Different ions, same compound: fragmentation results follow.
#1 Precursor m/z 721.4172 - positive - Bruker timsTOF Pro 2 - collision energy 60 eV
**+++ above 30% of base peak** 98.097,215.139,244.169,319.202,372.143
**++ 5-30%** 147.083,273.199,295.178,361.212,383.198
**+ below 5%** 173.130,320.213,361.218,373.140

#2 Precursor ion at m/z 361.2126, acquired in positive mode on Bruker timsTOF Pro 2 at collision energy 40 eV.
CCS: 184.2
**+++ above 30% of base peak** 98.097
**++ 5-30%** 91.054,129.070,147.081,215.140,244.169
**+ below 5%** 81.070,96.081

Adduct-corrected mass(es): 360.2050 from 721.4172 as [2M+H]+; 360.2053 from 361.2126 as [M+H]+.
Empirical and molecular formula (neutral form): C20H28N2O4
What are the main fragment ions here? from the [2M+H]+ precursor, 361.212 C20H29N2O4+; 319.202 C18H27N2O3+; 244.169 C16H22NO+; 215.139 C10H19N2O3+; 98.097 C6H12N+
Annotation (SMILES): CC(=O)N(CC(=O)O)C1CCCN(C(=O)CCCc2ccccc2)CC1
